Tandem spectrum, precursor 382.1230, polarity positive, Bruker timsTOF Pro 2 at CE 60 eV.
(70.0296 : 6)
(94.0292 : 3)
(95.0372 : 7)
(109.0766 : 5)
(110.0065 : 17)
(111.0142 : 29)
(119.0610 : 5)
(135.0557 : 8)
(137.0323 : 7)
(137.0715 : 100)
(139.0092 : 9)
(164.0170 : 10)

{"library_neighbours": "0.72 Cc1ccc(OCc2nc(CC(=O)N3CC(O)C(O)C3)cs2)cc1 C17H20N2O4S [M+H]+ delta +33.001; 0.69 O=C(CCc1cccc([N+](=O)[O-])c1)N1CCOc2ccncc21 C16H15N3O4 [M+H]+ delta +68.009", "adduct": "[M+H]+", "formula": "C20H19N3O3S", "fragments": "164.0170 C8H6NOS+; 139.0092 C6H5NOS+; 137.0715 C7H9N2O+; 135.0557 C7H7N2O+; 111.0142 C5H5NS+; 110.0065 C5H4NS+; 95.0372 C5H5NO+; 70.0296 C3H4NO+", "rdbe": "13", "smiles": "Cc1ccc(OCc2nc(CC(=O)N3CCOc4ccncc43)cs2)cc1", "name": "2-{2-[(4-methylphenoxy)methyl]-1,3-thiazol-4-yl}-1-{2H,3H,4H-pyrido[4,3-b][1,4]oxazin-4-yl}ethan-1-one"}
